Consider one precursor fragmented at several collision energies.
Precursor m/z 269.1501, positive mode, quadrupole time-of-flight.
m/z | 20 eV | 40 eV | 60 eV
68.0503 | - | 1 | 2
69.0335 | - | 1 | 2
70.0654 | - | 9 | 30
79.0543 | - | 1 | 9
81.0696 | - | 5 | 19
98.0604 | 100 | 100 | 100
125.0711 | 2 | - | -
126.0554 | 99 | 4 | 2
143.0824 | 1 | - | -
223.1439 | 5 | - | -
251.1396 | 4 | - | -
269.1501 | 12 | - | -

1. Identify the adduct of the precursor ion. [M+H]+
2. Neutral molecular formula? C13H20N2O4
3. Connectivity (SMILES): O=C(CN1CCCC1=O)NC1CCC(C(=O)O)CC1
